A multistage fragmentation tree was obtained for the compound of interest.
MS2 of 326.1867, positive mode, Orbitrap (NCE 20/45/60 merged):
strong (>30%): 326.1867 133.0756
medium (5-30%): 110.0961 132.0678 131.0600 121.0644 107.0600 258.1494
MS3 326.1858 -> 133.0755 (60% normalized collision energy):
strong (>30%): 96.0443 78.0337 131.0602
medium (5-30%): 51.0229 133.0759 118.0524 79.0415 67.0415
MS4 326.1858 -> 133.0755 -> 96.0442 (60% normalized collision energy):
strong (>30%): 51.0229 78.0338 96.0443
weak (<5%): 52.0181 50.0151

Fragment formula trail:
C19H24N3O2+ -(C11H15NO2)-> C8H9N2+
ADDUCT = [M+H]+
FORMULA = C19H23N3O2
NAME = 2-[4-(propan-2-yl)phenoxy]-N-[1-(pyridin-2-yl)azetidin-3-yl]acetamide
SMILES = CC(C)c1ccc(OCC(=O)NC2CN(c3ccccn3)C2)cc1
